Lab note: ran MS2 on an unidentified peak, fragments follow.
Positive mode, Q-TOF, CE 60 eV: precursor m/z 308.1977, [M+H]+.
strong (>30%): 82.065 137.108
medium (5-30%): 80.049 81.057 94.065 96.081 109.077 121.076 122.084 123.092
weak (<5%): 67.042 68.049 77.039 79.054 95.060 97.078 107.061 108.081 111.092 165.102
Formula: C16H25N3O3
Smiles: Cc1nn(C)c(C)c1C(C)C(=O)N(CC(C)C(=O)O)C1CC1
